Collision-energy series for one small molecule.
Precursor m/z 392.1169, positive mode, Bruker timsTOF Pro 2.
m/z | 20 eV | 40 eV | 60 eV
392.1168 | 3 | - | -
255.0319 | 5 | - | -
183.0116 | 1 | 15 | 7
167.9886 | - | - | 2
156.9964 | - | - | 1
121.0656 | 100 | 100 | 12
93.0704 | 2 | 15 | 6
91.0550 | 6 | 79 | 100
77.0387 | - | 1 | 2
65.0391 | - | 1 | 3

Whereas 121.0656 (C8H9O+) is the most intense fragment under gentle conditions, 91.0550 (C7H7+) prevails under harsh ones.
Q: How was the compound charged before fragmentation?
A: [M+H]+
Q: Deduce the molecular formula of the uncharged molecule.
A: C19H21NO6S
Q: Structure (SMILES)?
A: c1cccc(CNC(=O)CCS(=O)(=O)c2ccc3c(c2)OCCO3)c1OC
